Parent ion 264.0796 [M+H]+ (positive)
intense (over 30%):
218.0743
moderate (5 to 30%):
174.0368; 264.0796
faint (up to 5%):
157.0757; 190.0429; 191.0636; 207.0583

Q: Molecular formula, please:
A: C12H13N3O2S
Q: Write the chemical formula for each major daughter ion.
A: 218.0743 C11H12N3S+; 190.0429 C9H8N3S+; 174.0368 C10H8NS+
Q: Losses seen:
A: CH2O2 (formic acid (or H2O + CO)) to 218.0743
Q: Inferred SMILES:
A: O=C(O)CNc1ncnc2sc3c(c12)CCCC3
Q: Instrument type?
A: Orbitrap ID-X
Q: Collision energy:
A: 45% (normalized)
